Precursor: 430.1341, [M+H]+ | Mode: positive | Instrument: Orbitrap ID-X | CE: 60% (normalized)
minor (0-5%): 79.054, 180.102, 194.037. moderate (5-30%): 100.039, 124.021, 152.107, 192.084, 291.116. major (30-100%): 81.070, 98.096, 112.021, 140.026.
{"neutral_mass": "429.1278", "precursor_ion": "C22H25ClN3O2S+", "fragments": "140.026 C7H7ClN+, 112.021 C5H6NS+, 98.096 C6H12N+", "formula": "C22H24ClN3O2S", "rdbe": "12", "groups": "amide, lactam, thioether, benzene ring, pyridine, piperidine, aryl chloride", "smiles": "O=C(C1CC(=O)N(c2ccc(Cl)cc2)C1)N1CCC(CSc2ccccn2)CC1"}
